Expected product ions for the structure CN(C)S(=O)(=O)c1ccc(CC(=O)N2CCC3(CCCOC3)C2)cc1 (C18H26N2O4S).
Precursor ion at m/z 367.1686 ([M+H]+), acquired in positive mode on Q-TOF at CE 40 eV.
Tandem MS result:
96.0815:9[C6H10N+] 108.0115:3[C2H6NO2S+] 124.1125:14[C8H14N+] 134.0966:31[C9H12N+] 138.0922:3[C8H12NO+] 142.1230:27[C8H16NO+] 168.1024:8[C9H14NO2+] 226.0536:3[C10H12NO3S+] 258.1493:100[C16H20NO2+] 322.1115:8[C16H20NO4S+] 367.1693:5[C18H27N2O4S+]
Ion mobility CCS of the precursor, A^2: 196.7
